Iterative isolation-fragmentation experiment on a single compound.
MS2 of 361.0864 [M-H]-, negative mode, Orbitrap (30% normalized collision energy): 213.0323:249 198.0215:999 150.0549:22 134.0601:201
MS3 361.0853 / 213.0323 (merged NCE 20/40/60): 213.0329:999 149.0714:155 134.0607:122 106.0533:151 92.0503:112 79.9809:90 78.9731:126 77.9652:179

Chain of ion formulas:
C17H17N2O5S-, minus C9H8O2 gives C8H9N2O3S-
Proposed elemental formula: C17H18N2O5S
Structure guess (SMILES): CC(=O)Nc1ccc(S(=O)(=O)NC(Cc2ccccc2)C(=O)O)cc1
